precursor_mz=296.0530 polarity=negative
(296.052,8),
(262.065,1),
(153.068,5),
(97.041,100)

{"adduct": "[M-H]-", "neutral_mass": "297.0606", "formula": "C12H15N3O2S2", "fragments": "153.068 C7H9N2O2-; 97.041 C4H5N2O-", "rdbe": "7", "name": "N-(3-methyl-1,2-oxazol-5-yl)-2-{[(2-methyl-1,3-thiazol-4-yl)methyl]sulfanyl}propanamide", "smiles": "Cc1cc(NC(=O)C(C)SCc2csc(C)n2)on1", "instrument": "Bruker timsTOF Pro 2", "collision_energy": "20 eV", "ccs": "171.0"}
